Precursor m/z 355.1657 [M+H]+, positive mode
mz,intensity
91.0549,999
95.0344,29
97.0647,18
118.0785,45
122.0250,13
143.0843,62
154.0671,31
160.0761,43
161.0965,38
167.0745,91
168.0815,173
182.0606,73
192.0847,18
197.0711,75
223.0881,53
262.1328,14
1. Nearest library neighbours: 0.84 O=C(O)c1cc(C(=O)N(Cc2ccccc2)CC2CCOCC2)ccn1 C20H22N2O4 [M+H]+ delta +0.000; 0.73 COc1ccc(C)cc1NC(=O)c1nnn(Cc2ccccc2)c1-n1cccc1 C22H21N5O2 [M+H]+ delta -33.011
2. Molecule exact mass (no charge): 354.1580
3. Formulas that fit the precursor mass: C13H22N8O2S (-0.6 ppm), C20H22N2O4 (+1.3 ppm), C15H25ClF6 (+10.0 ppm); 66 CHNOPSFCl formulas within 10 ppm
4. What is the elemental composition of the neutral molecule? C20H22N2O4
5. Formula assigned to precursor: C20H23N2O4+
6. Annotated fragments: 223.0881 C14H11N2O+; 197.0711 C12H9N2O+; 168.0815 C12H10N+; 167.0745 C12H9N+; 161.0965 C11H13O+; 160.0761 C10H10NO+; 118.0785 C9H10+; 91.0549 C7H7+
7. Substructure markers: 91.0549 = benzyl/tropylium
8. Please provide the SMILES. O=C(O)c1ccnc(C(=O)N(Cc2ccccc2)CC2CCOCC2)c1
9. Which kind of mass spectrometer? Bruker timsTOF Pro 2
10. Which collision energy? 40 eV
11. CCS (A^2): 189.8
